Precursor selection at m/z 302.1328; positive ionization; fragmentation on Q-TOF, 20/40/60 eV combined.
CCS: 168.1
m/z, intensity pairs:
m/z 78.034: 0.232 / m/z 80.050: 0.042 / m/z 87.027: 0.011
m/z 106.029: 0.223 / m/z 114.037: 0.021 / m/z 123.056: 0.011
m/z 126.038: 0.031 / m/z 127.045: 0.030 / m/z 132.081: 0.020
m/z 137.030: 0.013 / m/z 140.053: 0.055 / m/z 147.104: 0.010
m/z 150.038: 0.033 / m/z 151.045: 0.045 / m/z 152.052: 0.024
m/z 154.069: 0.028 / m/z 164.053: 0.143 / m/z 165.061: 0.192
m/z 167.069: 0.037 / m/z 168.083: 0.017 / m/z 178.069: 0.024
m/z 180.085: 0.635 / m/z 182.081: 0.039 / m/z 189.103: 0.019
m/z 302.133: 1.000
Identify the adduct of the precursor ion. [M+H]+
Formula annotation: C16H19N3OS
Suggested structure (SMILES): CCc1csc(C2CCCN(C(=O)c3ccncc3)C2)n1
Give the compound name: 4-[3-(4-ethyl-1,3-thiazol-2-yl)piperidine-1-carbonyl]pyridine
